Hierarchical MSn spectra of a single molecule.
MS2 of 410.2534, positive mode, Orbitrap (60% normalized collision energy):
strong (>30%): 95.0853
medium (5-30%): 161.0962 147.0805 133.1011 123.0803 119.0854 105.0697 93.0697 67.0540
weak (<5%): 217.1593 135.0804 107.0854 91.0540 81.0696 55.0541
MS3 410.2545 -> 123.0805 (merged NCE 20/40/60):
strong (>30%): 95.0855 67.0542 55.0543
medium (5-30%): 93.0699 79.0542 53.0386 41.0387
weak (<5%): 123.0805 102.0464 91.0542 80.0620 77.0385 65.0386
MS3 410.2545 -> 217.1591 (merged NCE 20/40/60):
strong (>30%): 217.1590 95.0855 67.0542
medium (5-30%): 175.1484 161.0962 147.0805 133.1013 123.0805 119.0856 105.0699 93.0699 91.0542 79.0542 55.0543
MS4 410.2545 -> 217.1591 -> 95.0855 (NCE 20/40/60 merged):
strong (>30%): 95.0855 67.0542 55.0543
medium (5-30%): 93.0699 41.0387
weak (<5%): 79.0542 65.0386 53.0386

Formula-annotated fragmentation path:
C22H36NO6+ -(C14H25NO5)-> C8H11O+
C22H36NO6+ -(C7H15NO5)-> C15H21O+ -(C8H10O)-> C7H11+
1. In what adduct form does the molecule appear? [M+NH4]+
2. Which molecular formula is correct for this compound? C22H32O6
3. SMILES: CC(=O)OC1(C)C(OC(=O)C2(C)OC2C)CCC2(C)CC(=O)C(=C(C)C)CC21
4. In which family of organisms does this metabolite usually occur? Asteraceae
